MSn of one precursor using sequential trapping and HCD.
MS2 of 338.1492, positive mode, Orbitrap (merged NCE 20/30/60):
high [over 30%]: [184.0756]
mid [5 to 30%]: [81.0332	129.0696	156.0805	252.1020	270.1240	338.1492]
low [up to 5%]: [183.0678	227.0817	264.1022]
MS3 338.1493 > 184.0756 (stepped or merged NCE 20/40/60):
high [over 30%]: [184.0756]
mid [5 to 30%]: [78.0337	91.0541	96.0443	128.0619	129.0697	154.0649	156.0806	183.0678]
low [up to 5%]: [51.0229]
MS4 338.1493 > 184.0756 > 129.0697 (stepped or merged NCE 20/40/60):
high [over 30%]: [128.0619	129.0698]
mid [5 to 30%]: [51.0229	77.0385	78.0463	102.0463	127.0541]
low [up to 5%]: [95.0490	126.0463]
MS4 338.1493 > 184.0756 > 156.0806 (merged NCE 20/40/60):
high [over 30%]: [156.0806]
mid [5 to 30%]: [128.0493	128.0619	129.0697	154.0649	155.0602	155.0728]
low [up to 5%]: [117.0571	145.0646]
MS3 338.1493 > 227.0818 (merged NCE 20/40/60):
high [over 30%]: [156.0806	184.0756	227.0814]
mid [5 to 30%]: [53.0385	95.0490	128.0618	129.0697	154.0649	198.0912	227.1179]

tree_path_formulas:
C19H20N3O3+ -(C7H10N2O2)-> C12H10NO+ -(C2HNO)-> C10H9+
C19H20N3O3+ -(C7H10N2O2)-> C12H10NO+ -(CO)-> C11H10N+
C19H20N3O3+ -(C6H9NO)-> C13H11N2O2+
1. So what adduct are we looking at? [M+H]+
2. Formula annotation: C19H19N3O3
3. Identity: 3-[(FURAN-2-YL)METHYL]-1-METHYL-1-[(2-PHENOXYPYRIDIN-3-YL)METHYL]UREA
4. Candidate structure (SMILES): CN(Cc1cccnc1Oc1ccccc1)C(=O)NCc1ccco1
